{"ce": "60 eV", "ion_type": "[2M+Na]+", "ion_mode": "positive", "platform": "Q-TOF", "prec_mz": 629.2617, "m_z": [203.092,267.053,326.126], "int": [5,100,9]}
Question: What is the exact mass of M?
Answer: 303.1365
Question: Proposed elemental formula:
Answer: C11H21N5O3S
